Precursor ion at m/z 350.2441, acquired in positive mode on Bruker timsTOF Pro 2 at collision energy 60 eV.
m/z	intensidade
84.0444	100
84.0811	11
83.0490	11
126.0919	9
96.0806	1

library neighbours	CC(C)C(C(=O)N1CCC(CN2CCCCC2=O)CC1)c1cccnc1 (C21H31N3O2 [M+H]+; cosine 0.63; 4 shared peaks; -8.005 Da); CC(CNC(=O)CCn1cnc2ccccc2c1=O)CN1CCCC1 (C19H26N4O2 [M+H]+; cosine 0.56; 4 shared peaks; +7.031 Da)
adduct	[M+H]+
formula	C19H31N3O3
fragments	84.0811 C5H10N+; 84.0444 C4H6NO+; 83.0490 C5H7O+
smiles	CC1CC1C(=O)N(C)C1CCCN(C(=O)C2CCC(=O)N2C(C)C)C1
